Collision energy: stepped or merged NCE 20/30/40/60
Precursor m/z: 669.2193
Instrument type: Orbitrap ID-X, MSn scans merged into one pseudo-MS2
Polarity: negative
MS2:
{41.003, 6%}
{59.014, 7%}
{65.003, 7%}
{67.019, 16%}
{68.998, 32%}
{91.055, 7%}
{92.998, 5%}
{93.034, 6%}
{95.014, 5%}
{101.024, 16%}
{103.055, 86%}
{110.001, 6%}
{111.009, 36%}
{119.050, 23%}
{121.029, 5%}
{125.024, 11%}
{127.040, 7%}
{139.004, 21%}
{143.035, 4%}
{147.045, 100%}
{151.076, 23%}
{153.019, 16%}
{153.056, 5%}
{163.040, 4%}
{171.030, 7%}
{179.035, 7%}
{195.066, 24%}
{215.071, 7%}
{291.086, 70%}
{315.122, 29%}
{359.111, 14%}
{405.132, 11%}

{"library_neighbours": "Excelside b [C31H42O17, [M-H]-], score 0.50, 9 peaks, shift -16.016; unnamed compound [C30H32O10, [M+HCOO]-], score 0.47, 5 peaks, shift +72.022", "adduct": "[M-H]-", "neutral_mass": "670.2262", "formula": "C34H38O14", "smiles": "COC(=O)C1=COC(OC2OC(CO)C(O)C(O)C2O)C(=CCOC(=O)C=Cc2ccccc2)C1CC(=O)OCCc1ccc(O)cc1"}
